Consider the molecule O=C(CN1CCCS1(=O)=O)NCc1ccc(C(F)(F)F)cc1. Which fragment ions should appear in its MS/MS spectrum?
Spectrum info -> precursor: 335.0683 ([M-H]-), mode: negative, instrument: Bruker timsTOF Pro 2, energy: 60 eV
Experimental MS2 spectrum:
145.0308: 10;
145.0263: 24;
134.0427: 2;
120.0124: 36;
91.9813: 100;
90.9863: 7;
90.9843: 3;
64.9708: 62;
63.9630: 56
Ion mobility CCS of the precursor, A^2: 172.3
